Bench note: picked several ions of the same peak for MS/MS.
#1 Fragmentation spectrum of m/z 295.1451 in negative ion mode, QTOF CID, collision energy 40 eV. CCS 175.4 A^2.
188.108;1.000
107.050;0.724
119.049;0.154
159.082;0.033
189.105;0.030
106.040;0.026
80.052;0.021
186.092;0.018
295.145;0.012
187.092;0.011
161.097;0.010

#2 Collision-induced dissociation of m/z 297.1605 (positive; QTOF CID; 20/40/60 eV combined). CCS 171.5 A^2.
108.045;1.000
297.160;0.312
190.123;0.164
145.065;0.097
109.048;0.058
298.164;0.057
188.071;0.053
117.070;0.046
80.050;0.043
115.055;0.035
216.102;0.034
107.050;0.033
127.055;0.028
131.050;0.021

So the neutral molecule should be 296.1524 from 295.1451 as [M-H]-; 296.1532 from 297.1605 as [M+H]+.
formula	C18H20N2O2
fragments	from the [M-H]- precursor, 189.105 C11H13N2O-; 188.108 C12H14NO-; 159.082 C11H11O-; 119.049 C8H7O-; 107.050 C7H7O-
name	1'-(2-methyl-1H-pyrrole-3-carbonyl)-3,4-dihydrospiro[1-benzopyran-2,3'-pyrrolidine]
smiles	Cc1[nH]ccc1C(=O)N1CCC2(CCc3ccccc3O2)C1
